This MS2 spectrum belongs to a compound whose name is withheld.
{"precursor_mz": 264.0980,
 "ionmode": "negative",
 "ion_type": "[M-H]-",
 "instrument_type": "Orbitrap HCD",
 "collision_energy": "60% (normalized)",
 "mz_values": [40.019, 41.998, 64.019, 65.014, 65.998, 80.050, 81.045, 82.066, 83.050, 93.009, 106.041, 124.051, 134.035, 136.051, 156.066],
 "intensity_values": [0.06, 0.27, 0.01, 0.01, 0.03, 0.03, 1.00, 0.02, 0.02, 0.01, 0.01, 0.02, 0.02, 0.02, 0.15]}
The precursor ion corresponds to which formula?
C12H14N3O4-
Formula:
C12H15N3O4
Structure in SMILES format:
c1n[nH]c(C)c1C(=O)N1CC2COCC2(C(=O)O)C1
